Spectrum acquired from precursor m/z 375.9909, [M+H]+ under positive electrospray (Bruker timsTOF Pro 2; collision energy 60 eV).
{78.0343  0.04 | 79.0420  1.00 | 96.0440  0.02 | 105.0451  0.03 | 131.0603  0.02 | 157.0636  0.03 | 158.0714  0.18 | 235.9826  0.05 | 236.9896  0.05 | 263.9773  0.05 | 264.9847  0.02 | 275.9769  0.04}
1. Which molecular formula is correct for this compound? C13H9BrF3N3O2
2. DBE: 9
3. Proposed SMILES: O=C(Nc1cc(Br)cnc1OCC(F)(F)F)c1ccncc1
4. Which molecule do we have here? N-[5-bromo-2-(2,2,2-trifluoroethoxy)pyridin-3-yl]pyridine-4-carboxamide
